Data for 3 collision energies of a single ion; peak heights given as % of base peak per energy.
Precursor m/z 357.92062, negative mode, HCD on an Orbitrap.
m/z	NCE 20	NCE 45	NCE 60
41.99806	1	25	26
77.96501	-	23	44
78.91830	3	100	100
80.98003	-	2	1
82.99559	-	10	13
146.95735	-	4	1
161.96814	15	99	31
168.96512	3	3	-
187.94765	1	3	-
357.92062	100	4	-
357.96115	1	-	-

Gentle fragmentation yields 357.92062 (C12H9BrNO3S2-) as the main ion, while stronger fragmentation makes 78.91830 (Br-) the main ion.
ADDUCT	[M-H]-
FORMULA	C12H10BrNO3S2
SMILES	O=C(Cc1ccc(Br)cc1)NS(=O)(=O)c1cccs1
